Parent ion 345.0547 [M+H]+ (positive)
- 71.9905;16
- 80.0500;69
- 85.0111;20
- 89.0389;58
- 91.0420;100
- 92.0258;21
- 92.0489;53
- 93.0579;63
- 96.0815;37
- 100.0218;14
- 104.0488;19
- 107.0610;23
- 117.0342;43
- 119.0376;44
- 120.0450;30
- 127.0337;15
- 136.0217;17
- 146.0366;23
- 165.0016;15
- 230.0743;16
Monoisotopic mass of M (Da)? 344.0467. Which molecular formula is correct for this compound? C16H12N2O5S. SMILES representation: NC(=O)c1cccc(NS(=O)(=O)c2ccc3oc(=O)ccc3c2)c1. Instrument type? Bruker timsTOF Pro 2. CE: 60 eV. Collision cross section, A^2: 186.7.
